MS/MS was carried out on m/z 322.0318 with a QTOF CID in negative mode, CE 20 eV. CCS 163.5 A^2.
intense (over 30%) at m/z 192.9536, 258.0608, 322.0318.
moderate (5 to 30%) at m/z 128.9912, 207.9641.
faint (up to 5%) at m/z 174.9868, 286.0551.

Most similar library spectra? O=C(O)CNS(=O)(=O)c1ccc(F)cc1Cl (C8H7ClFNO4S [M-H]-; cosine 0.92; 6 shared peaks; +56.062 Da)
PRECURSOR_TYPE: [M-H]-
What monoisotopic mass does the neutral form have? 323.0394
Empirical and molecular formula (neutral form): C12H15ClFNO4S
Annotated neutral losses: ClH (hydrogen chloride) to 286.0551
Suggested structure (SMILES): CC(C)(C)C(NS(=O)(=O)c1ccc(F)cc1Cl)C(=O)O
Which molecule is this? (2R)-2-(2-chloro-4-fluorobenzenesulfonamido)-3,3-dimethylbutanoic acid
